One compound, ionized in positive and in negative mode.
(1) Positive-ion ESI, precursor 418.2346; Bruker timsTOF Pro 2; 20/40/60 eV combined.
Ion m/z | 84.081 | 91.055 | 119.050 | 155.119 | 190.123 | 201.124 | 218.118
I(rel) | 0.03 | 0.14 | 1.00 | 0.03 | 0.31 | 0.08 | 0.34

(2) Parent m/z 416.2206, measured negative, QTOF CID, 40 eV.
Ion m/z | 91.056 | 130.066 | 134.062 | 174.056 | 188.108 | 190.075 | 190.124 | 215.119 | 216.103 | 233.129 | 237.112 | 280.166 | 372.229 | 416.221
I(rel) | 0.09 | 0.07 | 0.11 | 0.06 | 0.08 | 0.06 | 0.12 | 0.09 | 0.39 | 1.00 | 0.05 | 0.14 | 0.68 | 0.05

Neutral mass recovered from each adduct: 417.2273 from 418.2346 as [M+H]+, 417.2279 from 416.2206 as [M-H]-.
{"formula": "C22H31N3O5", "fragments": "from the [M+H]+ precursor, 218.118 C13H16NO2+, 201.124 C9H17N2O3+, 190.123 C12H16NO+, 119.050 C8H7O+, 91.055 C7H7+", "smiles": "Cc1ccc(C(=O)NC(C(=O)NC2CCN(C(C(=O)O)C(C)C)C2=O)C(C)C)cc1", "name": "3-methyl-2-(3-{3-methyl-2-[(4-methylphenyl)formamido]butanamido}-2-oxopyrrolidin-1-yl)butanoic acid"}
